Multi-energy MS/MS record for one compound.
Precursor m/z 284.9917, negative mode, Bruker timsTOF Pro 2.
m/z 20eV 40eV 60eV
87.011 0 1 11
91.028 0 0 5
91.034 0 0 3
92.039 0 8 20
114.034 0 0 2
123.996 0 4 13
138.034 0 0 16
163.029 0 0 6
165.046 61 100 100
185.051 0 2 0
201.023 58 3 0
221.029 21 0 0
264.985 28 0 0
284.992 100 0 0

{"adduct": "[M-H]-", "fragments": "264.985 C11H6ClN2O2S-", "formula": "C11H8ClFN2O2S", "smiles": "O=S(=O)(Nc1ccncc1)c1c(F)cccc1Cl"}
